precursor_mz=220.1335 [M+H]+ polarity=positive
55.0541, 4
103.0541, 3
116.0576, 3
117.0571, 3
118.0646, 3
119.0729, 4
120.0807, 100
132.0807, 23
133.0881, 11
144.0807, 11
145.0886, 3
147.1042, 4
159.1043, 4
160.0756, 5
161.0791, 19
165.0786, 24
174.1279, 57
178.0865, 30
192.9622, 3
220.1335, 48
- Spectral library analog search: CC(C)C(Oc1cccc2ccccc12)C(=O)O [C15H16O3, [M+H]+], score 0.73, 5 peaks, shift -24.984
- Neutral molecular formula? C13H17NO2
- Assign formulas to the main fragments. 178.0865 C10H12NO2+, 174.1279 C12H16N+, 165.0786 C9H11NO2+, 132.0807 C9H10N+, 120.0807 C8H10N+
- Which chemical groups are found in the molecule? carboxylic acid, aniline nitrogen, benzene ring
- Structure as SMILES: C=C(C)CNc1ccc(C(C)C(=O)O)cc1
- Compound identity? alminoprofen
- Instrument: Orbitrap ID-X
- Collision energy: NCE 20/30/60 merged
